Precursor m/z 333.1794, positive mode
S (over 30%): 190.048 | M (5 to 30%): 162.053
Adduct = [M+H]+
Candidate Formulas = C8H26Cl2N10 (+0.7 ppm), C17H27F2O2P (+1.4 ppm), C15H28ClF3O2 (-2.6 ppm), C16H23F3N2O2 (+2.9 ppm), C18H30ClFS (-5.9 ppm); 36 CHNOPSFCl formulas within 10 ppm
Formula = C16H23F3N2O2
Precursor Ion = C16H24F3N2O2+
Fragments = 190.048 C8H7F3NO+, 162.053 C7H7F3N+
Smiles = CC1(C)CC(NCc2ccc(OCC(F)(F)F)nc2)C(C)(C)O1
Name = 2,2,5,5-tetramethyl-N-{[6-(2,2,2-trifluoroethoxy)pyridin-3-yl]methyl}oxolan-3-amine
Instrument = Bruker timsTOF Pro 2
Collision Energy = 40 eV
Ccs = 181.8
